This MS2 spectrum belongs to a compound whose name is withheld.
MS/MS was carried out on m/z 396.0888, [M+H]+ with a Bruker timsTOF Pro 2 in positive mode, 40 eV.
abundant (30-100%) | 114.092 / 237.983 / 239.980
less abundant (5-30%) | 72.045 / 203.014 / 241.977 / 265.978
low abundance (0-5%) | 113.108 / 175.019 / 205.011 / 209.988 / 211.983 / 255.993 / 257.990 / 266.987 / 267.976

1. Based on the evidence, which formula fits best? C18H19Cl2N3O3
2. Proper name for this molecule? 4-{[6-(3,4-dichlorophenoxy)pyridin-2-yl]formamido}-N,N-dimethylbutanamide
3. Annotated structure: CN(C)C(=O)CCCNC(=O)c1cccc(Oc2ccc(Cl)c(Cl)c2)n1
